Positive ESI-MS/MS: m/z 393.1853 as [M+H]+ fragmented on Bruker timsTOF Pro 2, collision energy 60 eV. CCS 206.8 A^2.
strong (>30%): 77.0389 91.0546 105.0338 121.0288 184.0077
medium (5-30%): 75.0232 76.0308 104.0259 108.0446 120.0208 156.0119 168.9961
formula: C20H28N2O4S
smiles: CCOC1CC2(CCN(C(=O)c3cccc(S(=O)(=O)NCC4CC4)c3)C2)C1
